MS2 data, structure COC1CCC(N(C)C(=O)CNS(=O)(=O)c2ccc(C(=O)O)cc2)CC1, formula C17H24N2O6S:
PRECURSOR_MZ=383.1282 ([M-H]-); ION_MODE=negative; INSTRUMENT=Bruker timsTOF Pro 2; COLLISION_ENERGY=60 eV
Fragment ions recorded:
+++ (30-100%): [77.0392 [C6H5-] 141.0023 [C6H5O2S-] 156.0118 [C6H6NO2S-] 227.0533]
++ (5-30%): [92.0491 [C6H6N-] 93.0330 [C6H5O-] 106.0665 [C7H8N-] 157.0208 [C6H7NO2S-]]
CCS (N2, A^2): 193.3
